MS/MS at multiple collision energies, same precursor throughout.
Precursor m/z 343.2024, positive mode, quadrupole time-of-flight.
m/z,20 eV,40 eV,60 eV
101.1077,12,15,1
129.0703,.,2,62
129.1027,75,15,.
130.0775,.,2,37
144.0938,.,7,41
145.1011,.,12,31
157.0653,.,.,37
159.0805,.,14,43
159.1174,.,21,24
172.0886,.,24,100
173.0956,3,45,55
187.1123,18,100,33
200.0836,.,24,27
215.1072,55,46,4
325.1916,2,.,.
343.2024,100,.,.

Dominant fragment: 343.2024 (C20H27N2O3+) at low energy, 172.0886 (C12H12O+) at high energy.
{"adduct": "[M+H]+", "fragments": "215.1072 C14H15O2+; 200.0836 C13H12O2+; 187.1123 C13H15O+; 173.0956 C12H13O+; 172.0886 C12H12O+; 159.1174 C12H15+; 159.0805 C11H11O+; 157.0653 C11H9O+", "formula": "C20H26N2O3", "smiles": "Cc1cc2c(cc1C)C1(CCO2)CC1C(=O)N1CCCN(C)C(=O)C1"}
